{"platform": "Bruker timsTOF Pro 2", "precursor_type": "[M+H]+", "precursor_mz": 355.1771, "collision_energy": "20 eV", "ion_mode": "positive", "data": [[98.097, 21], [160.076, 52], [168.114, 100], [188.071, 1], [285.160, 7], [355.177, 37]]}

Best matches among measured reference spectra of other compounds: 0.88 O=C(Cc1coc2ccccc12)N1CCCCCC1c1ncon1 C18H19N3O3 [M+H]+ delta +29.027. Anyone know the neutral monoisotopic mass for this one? 354.1692. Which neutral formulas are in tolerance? C19H22N4O3 (+1.8 ppm), C14H22F4N4O2 (+5.5 ppm), C14H31ClN4S2 (+5.5 ppm), C19H25ClF2N2 (+6.7 ppm), C17H21F3N4O (+8.7 ppm); 53 CHNOPSFCl formulas within 10 ppm. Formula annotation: C19H22N4O3. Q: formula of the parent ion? C19H23N4O3+. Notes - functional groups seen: amide, methoxy, benzene ring, indole. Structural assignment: c1nc(C2CCCCCN2C(=O)Cc2c[nH]c3ccc(OC)cc23)no1.
